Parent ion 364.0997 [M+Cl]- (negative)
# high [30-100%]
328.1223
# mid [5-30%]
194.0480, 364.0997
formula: C15H23NO5S
fragments: 328.1223 C15H22NO5S-
smiles: COc1ccc(CCS(=O)(=O)NCC2(O)CCOCC2)cc1
instrument: Orbitrap ID-X
collision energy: NCE 15%
